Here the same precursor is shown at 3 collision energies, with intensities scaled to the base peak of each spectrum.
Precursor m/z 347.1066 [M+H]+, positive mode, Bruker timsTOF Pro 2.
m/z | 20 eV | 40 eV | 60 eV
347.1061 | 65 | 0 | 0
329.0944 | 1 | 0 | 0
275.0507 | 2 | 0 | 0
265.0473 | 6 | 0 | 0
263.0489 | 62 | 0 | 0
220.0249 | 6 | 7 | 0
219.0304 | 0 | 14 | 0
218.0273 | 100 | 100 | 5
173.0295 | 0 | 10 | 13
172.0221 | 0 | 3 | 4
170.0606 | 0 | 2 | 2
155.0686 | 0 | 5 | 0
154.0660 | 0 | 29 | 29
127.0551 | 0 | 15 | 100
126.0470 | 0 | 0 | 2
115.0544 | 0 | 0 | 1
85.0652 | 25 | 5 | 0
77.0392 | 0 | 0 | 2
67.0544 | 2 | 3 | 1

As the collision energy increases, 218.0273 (C11H8NO2S+) gives way to 127.0551 (C10H7+) as the dominant ion.
Label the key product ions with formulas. 263.0489 C12H11N2O3S+; 218.0273 C11H8NO2S+; 173.0295 C10H7NS+; 154.0660 C11H8N+; 127.0551 C10H7+; 85.0652 C5H9O+
Assigned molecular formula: C17H18N2O4S
Give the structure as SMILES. O=C(CN1c2cccc3cccc(c23)S1(=O)=O)NC1CCOCC1
